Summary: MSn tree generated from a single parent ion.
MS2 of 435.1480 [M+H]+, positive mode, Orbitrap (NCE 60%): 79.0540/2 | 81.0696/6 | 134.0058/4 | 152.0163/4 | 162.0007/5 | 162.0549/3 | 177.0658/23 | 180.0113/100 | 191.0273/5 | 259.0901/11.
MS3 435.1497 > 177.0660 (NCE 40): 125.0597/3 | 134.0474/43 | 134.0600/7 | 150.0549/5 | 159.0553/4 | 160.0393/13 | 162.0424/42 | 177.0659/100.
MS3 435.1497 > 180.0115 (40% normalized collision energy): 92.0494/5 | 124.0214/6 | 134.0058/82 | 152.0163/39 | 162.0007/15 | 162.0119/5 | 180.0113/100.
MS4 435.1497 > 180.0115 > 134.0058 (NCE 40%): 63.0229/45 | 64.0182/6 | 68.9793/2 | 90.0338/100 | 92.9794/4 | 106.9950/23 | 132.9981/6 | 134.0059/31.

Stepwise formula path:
C23H23N4O3S+ -(C14H14N2OS)-> C9H9N2O2+
Q: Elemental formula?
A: C23H22N4O3S
Q: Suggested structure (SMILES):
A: COc1ccc2c(=O)n(CC3CCN(C(=O)c4nc5ccccc5s4)CC3)cnc2c1
